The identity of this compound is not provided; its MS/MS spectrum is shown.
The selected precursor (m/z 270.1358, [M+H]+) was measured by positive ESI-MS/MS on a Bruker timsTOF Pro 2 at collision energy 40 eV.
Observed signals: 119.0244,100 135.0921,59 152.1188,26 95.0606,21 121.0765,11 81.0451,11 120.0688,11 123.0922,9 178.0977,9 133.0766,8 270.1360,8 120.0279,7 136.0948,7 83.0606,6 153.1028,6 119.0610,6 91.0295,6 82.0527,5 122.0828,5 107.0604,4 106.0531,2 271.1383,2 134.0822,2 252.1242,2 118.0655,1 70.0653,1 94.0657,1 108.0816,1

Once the [M+H]+ adduct is accounted for, M = 270.1358 - 1.0073 = 269.1285 Da.
Exam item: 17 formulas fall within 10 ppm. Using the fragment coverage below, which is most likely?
C11H16FN5O2 -1.0 ppm, 93%
C12H20N3O2P -2.9 ppm, 93%
C14H15N5O +3.2 ppm, 93%
C11H19N5OS -9.3 ppm, 93%
Result: C14H15N5O (+3.2 ppm, RDBE 10). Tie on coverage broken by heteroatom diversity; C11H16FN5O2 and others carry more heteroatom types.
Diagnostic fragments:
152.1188 C8H14N3+, loss of C6H2N2O
135.0921 C8H11N2+, loss of C6H5N3O
121.0765 C7H9N2+, loss of C7H7N3O
120.0688 C7H8N2+, loss of C7H8N3O
119.0244 C6H3N2O+, loss of C8H13N3
95.0606 C5H7N2+, loss of C9H9N3O
81.0451 C4H5N2+, loss of C10H11N3O
Substructures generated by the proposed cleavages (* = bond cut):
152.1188 *NCC1CCc2nccn2C1
135.0921 *CC1CCc2nccn2C1
121.0765 *C1CCc2nccn2C1
120.0688 *C1CCc2nccn2C1
Verdict: 5-cyano-N-({5H,6H,7H,8H-imidazo[1,2-a]pyridin-6-yl}methyl)-1H-pyrrole-3-carboxamide, formula C14H15N5O, SMILES N#Cc1cc(C(=O)NCC2CCc3nccn3C2)c[nH]1.
